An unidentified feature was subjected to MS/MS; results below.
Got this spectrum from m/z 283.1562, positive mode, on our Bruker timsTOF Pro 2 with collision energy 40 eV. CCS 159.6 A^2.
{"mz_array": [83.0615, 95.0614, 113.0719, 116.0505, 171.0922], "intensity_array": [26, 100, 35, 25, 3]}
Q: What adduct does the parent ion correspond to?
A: [M+H]+
Q: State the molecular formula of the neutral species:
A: C16H18N4O
Q: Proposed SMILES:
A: Cn1nccc1C1OCCC1NCc1cccc(C#N)c1
